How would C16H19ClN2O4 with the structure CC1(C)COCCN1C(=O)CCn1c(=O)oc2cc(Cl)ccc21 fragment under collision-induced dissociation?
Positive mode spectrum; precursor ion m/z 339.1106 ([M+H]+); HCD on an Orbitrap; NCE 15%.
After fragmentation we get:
{95.0852, 2}|{98.0596, 65}|{224.0110, 21}|{267.0533, 100}|{339.1108, 11}
